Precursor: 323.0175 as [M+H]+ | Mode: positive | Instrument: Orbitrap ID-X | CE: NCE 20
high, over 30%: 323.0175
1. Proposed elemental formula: C17H11BrN2
